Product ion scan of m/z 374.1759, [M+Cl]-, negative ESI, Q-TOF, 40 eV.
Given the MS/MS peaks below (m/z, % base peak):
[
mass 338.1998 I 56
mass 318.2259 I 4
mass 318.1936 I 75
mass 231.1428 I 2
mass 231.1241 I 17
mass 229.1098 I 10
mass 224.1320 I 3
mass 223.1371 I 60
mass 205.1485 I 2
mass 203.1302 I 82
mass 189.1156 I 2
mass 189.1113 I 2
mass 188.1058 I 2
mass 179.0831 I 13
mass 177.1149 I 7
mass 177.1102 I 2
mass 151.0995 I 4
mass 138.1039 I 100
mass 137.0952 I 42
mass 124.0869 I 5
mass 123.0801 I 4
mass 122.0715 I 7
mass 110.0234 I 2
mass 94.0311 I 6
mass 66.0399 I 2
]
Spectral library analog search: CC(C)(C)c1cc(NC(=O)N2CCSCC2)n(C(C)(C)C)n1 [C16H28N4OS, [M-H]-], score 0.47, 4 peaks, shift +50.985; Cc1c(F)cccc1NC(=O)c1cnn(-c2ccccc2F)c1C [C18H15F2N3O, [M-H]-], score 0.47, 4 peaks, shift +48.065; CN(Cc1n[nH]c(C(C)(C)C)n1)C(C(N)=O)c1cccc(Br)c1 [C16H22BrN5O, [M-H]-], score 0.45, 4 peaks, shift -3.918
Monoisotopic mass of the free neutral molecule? 339.2071
What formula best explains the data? C16H26FN5O2
Identify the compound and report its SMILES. CC(C)(C)c1nc(CN2CC(F)CC2C(=O)N2CCOCC2)n[nH]1
